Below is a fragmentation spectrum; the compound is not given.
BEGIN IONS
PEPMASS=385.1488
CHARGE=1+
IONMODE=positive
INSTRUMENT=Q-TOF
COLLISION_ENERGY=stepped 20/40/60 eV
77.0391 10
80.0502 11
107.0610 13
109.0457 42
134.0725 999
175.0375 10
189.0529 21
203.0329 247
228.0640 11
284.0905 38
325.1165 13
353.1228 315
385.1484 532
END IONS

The [M+H]+ assignment implies a neutral mass of 385.1488 - 1.0073 = 384.1415 Da.
Of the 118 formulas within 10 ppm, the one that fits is C17H19F3N4O3 (+1.6 ppm, RDBE 9).
Working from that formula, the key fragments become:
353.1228 C16H16F3N4O2+, loss of methanol (CH4O)
203.0329 C9H6F3O2+, loss of C8H14N4O
The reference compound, COCc1nc2n(n1)CC(NC(=O)c1ccc(OC(F)(F)F)c(C)c1)CC2, has the formula C17H19F3N4O3.
